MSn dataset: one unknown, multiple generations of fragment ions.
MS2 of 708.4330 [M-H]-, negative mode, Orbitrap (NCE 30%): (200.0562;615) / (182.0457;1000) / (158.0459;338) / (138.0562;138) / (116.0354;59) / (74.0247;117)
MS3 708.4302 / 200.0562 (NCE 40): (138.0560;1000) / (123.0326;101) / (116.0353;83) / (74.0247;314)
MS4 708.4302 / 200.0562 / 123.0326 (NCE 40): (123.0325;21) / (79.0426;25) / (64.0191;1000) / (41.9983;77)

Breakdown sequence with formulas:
C38H62NO11-, minus C30H52O6 gives C8H10NO5-, minus C2H5O3 gives C6H5NO2-
formula	C38H63NO11
smiles	CC(O)(CC(=O)NCC(=O)O)CC(=O)OC1C(O)CC2(C)C3=C(CCC2C1(C)C)C1(C)CCC(C(CO)CCC(O)C(C)(C)O)C1(C)C(O)C3
name	Fasciculic acid C
reported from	Hypholoma fasciculare
